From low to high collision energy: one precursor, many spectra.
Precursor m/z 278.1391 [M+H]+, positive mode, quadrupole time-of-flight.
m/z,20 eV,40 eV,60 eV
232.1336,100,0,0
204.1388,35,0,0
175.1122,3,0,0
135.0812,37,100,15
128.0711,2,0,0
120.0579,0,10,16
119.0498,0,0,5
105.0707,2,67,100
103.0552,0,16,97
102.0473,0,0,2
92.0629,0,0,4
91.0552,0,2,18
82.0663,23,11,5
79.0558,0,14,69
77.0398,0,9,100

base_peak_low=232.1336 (C14H18NO2+); base_peak_high=77.0398 (C6H5+)
Question: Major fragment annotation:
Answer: 232.1336 C14H18NO2+; 204.1388 C13H18NO+; 135.0812 C9H11O+; 120.0579 C8H8O+; 105.0707 C8H9+; 103.0552 C8H7+; 91.0552 C7H7+; 82.0663 C5H8N+
Question: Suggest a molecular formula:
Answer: C15H19NO4
Question: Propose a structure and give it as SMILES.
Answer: C(=O)(COc1ccccc1CC)NC1(C(=O)O)CCC1
